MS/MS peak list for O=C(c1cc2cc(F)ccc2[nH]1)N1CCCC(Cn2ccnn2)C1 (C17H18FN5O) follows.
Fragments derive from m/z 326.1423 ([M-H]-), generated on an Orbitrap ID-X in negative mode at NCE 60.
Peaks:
41.9982 [13];
68.0251 [59];
133.0331 [54];
134.0410 [100];
147.0489 [21];
149.0284 [7];
160.0571 [6];
183.0130 [13]
